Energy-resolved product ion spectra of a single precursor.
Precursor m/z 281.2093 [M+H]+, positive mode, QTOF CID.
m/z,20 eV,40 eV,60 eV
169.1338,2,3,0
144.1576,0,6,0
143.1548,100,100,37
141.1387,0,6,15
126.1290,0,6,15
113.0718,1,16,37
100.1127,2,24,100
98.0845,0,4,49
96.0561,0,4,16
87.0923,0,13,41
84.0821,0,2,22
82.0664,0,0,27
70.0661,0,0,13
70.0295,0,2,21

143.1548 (C8H19N2+) dominates at low energy and 100.1127 (C6H14N+) at high energy.
{"formula": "C13H24N6O", "name": "4-methyl-N-[(1-methyl-1H-1,2,4-triazol-3-yl)methyl]-2-(propan-2-yl)piperazine-1-carboxamide", "smiles": "CC(C)C1CN(C)CCN1C(=O)NCc1ncn(C)n1"}
